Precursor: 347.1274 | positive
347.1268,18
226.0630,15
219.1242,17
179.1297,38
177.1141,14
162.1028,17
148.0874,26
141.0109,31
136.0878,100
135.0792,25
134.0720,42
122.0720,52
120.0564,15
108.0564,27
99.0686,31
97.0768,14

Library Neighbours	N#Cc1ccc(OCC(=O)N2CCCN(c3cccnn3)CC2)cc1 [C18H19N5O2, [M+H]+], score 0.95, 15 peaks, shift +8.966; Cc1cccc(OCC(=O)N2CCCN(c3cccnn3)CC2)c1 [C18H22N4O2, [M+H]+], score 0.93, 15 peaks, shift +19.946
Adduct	[M+H]+
Formula	C17H19ClN4O2
Smiles	O=C(COc1cccc(Cl)c1)N1CCCN(c2cccnn2)CC1
Instrument	Bruker timsTOF Pro 2
Collision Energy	40 eV
Ccs	168.6
